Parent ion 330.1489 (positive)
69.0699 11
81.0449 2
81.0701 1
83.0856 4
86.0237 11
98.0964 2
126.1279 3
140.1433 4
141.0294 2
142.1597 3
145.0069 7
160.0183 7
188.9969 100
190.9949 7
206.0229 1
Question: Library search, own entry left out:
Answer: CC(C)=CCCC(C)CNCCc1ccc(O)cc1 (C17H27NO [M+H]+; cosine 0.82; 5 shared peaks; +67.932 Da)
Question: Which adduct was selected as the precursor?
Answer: [M+H]+
Question: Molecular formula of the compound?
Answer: C14H23N3O4S
Question: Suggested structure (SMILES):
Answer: CC1(C)CCC(C)(C)N(S(=O)(=O)c2cnn(CC(=O)O)c2)C1
Question: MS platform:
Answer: Bruker timsTOF Pro 2
Question: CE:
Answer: 40 eV
Question: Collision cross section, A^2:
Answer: 169.5
